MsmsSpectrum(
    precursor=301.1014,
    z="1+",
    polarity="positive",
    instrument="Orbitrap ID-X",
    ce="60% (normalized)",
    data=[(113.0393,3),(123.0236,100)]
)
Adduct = [M+H]+
Formula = C13H17FN2O3S
Smiles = CS(=O)(=O)N1CCCN(C(=O)c2ccccc2F)CC1
